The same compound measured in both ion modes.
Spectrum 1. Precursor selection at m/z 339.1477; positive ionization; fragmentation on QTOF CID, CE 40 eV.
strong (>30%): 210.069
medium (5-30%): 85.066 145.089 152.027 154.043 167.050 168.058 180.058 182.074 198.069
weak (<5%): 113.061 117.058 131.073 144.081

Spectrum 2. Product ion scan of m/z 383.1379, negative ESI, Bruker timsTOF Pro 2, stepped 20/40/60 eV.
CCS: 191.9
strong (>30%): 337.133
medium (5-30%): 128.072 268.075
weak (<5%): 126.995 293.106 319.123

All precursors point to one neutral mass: 338.1404 from 339.1477 as [M+H]+; 338.1397 from 383.1379 as [M+HCOO]-.
- Write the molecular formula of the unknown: C17H23ClN2O3
- Annotate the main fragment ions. from the [M+H]+ precursor, 210.069 C11H13ClNO+; 182.074 C10H13ClN+; 180.058 C10H11ClN+; 152.027 C8H7ClN+; 85.066 C5H9O+
- SMILES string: O=C(NCc1cc(Cl)ccc1N1CCOCC1)C1CCOCC1
